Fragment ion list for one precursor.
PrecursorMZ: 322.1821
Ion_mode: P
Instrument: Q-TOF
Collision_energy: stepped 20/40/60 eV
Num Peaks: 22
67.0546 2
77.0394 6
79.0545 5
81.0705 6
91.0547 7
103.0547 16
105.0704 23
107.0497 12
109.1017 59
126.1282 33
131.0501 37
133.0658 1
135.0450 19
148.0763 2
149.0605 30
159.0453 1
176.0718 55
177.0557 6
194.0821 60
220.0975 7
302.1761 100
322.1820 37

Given [M+H]+, one obtains M = 322.1821 - 1.0073 = 321.1748 Da.
Filtering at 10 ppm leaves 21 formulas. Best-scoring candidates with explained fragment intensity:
C11H24FN7OS +0.4 ppm, 86%
C18H24FNO3 +2.5 ppm, 91%
C16H26F3NS +3.2 ppm, 74%
C13H25ClFN5O +5.2 ppm, 73%
C12H25FN5O2P +5.7 ppm, 75%
The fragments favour C18H24FNO3 (+2.5 ppm; RDBE 7).
Proposed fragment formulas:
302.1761 C18H24NO3+, loss of hydrogen fluoride (FH)
194.0821 C10H12NO3+, loss of C8H13F
126.1282 C8H16N+, loss of C10H9FO3
109.1017 C8H13+, loss of C10H12FNO3
107.0497 C7H7O+, loss of C11H18FNO2
105.0704 C8H9+, loss of C10H16FNO3
103.0547 C8H7+, loss of C10H18FNO3
Fragment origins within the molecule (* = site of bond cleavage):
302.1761 *C1CCC(C(C)NC(=O)CCc2ccc(C(=O)O)cc2)CC1
194.0821 *NC(=O)CCc1ccc(C(=O)O)cc1
126.1282 *NC(C)C1CCC(*)CC1
109.1017 *C1CCC(C(*)C)CC1
All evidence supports C18H24FNO3 with the connectivity C1CC(F)CCC1C(C)NC(=O)CCc1ccc(C(=O)O)cc1.
